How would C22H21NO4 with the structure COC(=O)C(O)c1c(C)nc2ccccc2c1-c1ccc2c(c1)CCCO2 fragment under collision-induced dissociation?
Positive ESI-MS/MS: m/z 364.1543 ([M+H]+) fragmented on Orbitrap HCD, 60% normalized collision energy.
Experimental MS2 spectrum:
Ion m/z | 222.092 | 231.104 | 248.107 | 259.099 | 276.102 | 286.123 | 287.131 | 304.133
Rel. Int. | 19 | 5 | 8 | 10 | 35 | 5 | 15 | 100
